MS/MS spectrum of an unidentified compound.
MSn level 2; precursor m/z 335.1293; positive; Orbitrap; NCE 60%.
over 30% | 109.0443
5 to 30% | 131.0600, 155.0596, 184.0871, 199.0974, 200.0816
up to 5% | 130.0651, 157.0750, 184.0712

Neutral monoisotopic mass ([M+H]+): 335.1293 - 1.0073 = 334.1220 Da
Accurate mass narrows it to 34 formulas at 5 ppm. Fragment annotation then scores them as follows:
C18H19FO5 +1.1 ppm, 84%
C9H13F3N10O -1.7 ppm, 97%
C19H15FN4O -2.9 ppm, 97%
C11H17ClF2N8 -3.8 ppm, 84%
Although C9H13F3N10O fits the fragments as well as C19H15FN4O does, the formula is C19H15FN4O (-2.9 ppm, RDBE 14).
Reading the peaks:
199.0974 C11H11N4+, loss of C8H5FO
157.0750 C10H9N2+, loss of C9H7FN2O
155.0596 C10H7N2+, loss of C9H9FN2O
131.0600 C8H7N2+, loss of C11H9FN2O
109.0443 C7H6F+, loss of C12H10N4O; fluorobenzyl
Everything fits 5-[(2-FLUOROPHENYL)METHYL]-3-[3-(1-METHYL-1H-PYRAZOL-5-YL)PHENYL]-1,2,4-OXADIAZOLE, C19H15FN4O, SMILES Cn1nccc1-c1cccc(-c2noc(Cc3ccccc3F)n2)c1.
